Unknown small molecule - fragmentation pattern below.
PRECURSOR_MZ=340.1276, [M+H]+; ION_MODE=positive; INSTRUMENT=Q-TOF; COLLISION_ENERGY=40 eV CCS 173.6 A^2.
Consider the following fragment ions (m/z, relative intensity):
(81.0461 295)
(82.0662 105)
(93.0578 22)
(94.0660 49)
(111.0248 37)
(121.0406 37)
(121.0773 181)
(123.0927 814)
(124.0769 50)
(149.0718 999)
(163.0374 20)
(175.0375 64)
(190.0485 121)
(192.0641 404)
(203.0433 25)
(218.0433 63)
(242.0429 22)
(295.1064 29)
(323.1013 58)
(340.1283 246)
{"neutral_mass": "339.1195", "precursor_ion": "C16H17F3N3O2+", "fragments": "323.1013 C16H14F3N2O2+, 218.0433 C9H7F3NO2+, 192.0641 C8H9F3NO+, 190.0485 C8H7F3NO+, 175.0375 C8H6F3O+, 82.0662 C5H8N+", "neutral_losses": "H3N (ammonia) to 323.1013", "formula": "C16H16F3N3O2", "rdbe": "9", "groups": "amide; benzene ring; pyrazole; trifluoromethyl", "smiles": "O=C(Nc1cccc(OCC(F)(F)F)c1)c1cnn2c1CCCC2"}
